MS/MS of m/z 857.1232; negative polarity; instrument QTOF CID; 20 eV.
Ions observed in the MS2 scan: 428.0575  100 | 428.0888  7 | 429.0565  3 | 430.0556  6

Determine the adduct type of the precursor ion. [2M-H]-
Identify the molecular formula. C21H17Cl2N3O3
Ion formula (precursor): C42H33Cl4N6O6-
What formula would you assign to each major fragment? 428.0575 C21H16Cl2N3O3-
